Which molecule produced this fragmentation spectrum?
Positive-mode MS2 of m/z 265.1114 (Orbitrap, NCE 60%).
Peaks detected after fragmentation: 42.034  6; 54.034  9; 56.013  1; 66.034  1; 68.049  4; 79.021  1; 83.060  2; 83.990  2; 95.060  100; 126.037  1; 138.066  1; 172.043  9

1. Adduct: [M+H]+
2. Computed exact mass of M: 264.1045
3. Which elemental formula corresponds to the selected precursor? C12H17N4OS+
4. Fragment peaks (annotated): 95.060 C5H7N2+; 42.034 C2H4N+
5. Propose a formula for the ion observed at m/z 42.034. C2H4N+
6. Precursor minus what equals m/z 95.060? C7H10N2OS
7. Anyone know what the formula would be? C12H16N4OS
8. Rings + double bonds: 7
9. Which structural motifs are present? amide, pyrazole, thiazole
10. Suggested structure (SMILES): CC(C)c1nc(C(=O)NCc2cnn(C)c2)cs1
